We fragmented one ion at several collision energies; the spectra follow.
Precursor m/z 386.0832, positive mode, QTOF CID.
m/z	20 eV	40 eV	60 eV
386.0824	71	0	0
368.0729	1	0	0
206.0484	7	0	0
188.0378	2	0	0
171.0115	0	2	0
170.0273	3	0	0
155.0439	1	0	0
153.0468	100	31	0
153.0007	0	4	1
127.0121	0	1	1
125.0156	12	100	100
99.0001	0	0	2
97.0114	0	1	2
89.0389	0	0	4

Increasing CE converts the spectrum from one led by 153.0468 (C9H10Cl+) to one led by 125.0156 (C7H6Cl+).
Q: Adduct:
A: [M+H]+
Q: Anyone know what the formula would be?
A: C17H20ClNO5S
Q: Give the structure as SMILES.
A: C1CC(C(=O)O)C2(CN(C(=O)C(C)(C)c3ccccc3Cl)C2)S1(=O)=O
